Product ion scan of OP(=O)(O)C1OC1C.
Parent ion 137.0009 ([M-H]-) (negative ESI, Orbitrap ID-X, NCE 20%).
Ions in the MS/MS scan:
62.964 <100%> [O2P-] 78.958 <75%> [O3P-] 80.974 <28%> [H2O3P-] 137.000 <89%>
